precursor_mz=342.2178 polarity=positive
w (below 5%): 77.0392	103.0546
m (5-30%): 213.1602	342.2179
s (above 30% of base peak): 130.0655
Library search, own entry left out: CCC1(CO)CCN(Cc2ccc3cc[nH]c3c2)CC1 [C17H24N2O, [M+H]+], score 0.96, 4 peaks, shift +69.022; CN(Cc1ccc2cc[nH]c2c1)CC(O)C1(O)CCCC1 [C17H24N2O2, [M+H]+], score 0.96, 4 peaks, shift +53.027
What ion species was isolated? [M+H]+
How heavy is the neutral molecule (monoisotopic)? 341.2103
Formula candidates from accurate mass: C20H27N3O2 (+0.6 ppm), C14H33Cl2N5 (-2.3 ppm), C15H28ClN7 (+3.1 ppm), C12H32ClN7S (-6.8 ppm); 27 CHNOPSFCl formulas within 10 ppm
Elemental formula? C20H27N3O2
Precursor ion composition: C20H28N3O2+
Which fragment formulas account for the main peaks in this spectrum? 213.1602 C11H21N2O2+, 130.0655 C9H8N+
Can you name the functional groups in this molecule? amide, tertiary amine, benzene ring, indole, piperidine
SMILES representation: NC(=O)C1CCOC1CC1CCN(Cc2cccc3[nH]ccc23)CC1
Which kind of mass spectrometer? Bruker timsTOF Pro 2
Which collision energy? 20/40/60 eV combined
CCS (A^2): 187.3
